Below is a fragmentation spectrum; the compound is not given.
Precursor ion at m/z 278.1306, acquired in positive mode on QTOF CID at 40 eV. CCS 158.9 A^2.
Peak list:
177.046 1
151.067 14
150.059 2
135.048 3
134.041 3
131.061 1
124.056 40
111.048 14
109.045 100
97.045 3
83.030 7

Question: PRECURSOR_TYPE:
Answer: [M+H]+
Question: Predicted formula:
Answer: C14H16FN3O2
Question: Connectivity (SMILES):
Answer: Fc1ccc(Cc2noc(NCC3CCCO3)n2)cc1
Question: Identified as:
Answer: 3-[(4-fluorophenyl)methyl]-N-[(oxolan-2-yl)methyl]-1,2,4-oxadiazol-5-amine
